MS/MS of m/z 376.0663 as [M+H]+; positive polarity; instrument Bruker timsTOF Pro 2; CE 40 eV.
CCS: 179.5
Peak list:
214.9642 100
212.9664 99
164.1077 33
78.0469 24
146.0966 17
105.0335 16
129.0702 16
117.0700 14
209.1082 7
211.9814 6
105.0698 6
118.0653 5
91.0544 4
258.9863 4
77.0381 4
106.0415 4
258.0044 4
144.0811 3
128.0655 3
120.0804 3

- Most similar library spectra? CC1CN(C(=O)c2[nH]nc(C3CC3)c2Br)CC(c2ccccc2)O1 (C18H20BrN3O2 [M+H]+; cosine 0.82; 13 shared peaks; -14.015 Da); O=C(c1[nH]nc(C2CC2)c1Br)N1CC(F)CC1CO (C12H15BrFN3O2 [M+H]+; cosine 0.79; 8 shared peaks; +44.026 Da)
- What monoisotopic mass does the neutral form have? 375.0582
- Give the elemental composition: C17H18BrN3O2
- Annotated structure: O=C(c1[nH]nc(C2CC2)c1Br)N1CCOC(c2ccccc2)C1
